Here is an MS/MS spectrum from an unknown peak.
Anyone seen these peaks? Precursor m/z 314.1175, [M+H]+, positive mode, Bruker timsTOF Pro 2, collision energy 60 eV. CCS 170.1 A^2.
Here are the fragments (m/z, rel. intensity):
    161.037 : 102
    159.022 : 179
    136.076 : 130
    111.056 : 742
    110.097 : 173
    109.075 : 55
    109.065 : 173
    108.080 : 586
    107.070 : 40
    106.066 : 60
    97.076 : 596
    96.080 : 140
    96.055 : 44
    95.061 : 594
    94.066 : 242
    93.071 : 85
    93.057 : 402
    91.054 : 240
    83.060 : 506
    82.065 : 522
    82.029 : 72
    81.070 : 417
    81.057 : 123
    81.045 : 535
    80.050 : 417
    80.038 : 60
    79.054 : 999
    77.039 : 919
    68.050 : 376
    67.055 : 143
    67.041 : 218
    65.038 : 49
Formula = C13H19N3O4S
Smiles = C(=O)(O)C1CC12CCN(S(=O)(=O)c1c(C)cnn1C)CC2
